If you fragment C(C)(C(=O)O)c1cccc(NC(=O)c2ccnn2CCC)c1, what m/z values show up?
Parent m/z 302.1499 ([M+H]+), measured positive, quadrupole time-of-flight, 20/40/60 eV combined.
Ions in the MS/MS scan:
**+ ≤ 5 %** 103.0551 [C8H7+]	186.0674 [C10H8N3O+]	242.0933 [C13H12N3O2+]
**++ 5–30 %** 120.0817 [C8H10N+]	196.0880 [C12H10N3+]
**+++ > 30 %** 95.0249 [C4H3N2O+]	214.0984 [C12H12N3O+]	256.1449 [C15H18N3O+]	302.1508 [C16H20N3O3+]
